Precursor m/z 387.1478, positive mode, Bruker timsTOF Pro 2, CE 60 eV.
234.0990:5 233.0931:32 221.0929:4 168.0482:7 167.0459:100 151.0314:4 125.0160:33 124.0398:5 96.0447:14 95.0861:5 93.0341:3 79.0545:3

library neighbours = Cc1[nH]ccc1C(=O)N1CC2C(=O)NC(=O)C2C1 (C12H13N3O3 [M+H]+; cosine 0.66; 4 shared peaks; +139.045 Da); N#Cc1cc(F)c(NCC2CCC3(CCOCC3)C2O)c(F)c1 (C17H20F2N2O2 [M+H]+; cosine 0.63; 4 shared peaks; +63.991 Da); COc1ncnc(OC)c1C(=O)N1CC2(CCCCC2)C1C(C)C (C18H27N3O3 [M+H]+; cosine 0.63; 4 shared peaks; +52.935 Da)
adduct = [M+H]+
neutral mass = 386.1397
formula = C21H23ClN2O3
diagnostic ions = 125.0160 = chlorobenzyl
smiles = O=C1NC(=O)C2CN(C(=O)C3(Cc4ccc(Cl)cc4)CC4CCC3C4)CC12
